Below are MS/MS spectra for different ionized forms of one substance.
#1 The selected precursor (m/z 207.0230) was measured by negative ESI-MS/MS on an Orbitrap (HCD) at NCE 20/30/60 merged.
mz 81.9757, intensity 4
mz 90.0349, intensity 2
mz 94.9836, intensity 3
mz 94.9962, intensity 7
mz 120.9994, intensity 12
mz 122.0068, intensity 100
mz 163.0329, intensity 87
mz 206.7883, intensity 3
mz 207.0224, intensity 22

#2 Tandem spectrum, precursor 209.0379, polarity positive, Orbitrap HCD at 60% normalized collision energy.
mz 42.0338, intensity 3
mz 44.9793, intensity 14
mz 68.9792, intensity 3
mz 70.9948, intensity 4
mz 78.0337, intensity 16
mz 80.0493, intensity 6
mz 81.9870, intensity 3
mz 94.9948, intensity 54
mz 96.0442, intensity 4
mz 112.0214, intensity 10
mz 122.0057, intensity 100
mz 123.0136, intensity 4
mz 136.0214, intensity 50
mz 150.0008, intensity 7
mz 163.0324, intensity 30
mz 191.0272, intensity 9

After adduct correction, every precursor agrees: 208.0303 from 207.0230 as [M-H]-, 208.0306 from 209.0379 as [M+H]+.
{"formula": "C9H8N2O2S", "fragments": "from the [M+H]+ precursor, 191.0272 C9H7N2OS+, 163.0324 C8H7N2S+, 96.0442 C5H6NO+, 81.9870 C4H2S+, 78.0337 C5H4N+", "smiles": "Cc1nc(-c2c[nH]c(C(=O)O)c2)cs1"}
